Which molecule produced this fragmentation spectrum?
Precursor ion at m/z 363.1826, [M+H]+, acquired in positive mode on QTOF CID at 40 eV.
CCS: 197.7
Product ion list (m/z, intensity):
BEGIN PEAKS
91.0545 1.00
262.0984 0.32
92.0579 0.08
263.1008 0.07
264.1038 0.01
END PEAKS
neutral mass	362.1743
precursor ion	C21H23N4O2+
fragments	262.0984 C16H12N3O+, 91.0545 C7H7+
diagnostic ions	91.0545 = benzyl/tropylium
formula	C21H22N4O2
smiles	O=C(NCC1CCCO1)c1cn(Cc2ccccc2)nc1-c1cccnc1
